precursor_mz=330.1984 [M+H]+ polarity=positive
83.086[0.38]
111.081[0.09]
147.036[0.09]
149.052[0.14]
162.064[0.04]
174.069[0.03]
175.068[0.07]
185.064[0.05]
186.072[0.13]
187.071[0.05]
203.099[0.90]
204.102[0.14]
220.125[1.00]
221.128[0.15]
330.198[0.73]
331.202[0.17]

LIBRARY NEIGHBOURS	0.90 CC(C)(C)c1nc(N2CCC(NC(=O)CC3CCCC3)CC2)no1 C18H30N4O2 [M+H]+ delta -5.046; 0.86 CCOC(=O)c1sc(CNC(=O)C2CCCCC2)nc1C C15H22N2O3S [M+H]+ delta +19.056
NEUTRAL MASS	329.1903
FORMULA	C19H24FN3O
SMILES	N#Cc1cc(F)ccc1N1CCC(NC(=O)CC2CCCC2)CC1
INSTRUMENT	Bruker timsTOF Pro 2
COLLISION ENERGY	20/40/60 eV combined
CCS	181.0
